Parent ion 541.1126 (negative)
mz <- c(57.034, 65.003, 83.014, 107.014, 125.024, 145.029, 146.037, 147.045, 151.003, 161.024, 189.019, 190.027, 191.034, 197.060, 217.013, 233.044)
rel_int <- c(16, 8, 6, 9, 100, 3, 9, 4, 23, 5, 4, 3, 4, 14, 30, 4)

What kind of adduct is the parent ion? [M-H]-. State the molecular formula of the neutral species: C30H22O10. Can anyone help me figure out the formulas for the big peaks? 217.013 C11H5O5-, 151.003 C7H3O4-, 125.024 C6H5O3-. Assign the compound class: Linear 1,3-diarylpropanoids / Chalcones and dihydrochalcones. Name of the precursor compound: Chamaechromone. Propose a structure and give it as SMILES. O=C(c1c(O)cc(O)cc1O)C(c1coc2cc(O)cc(O)c2c1=O)C(c1ccc(O)cc1)c1ccc(O)cc1. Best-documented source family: Thymelaeaceae. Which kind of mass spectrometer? Orbitrap ID-X. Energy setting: NCE 60%.
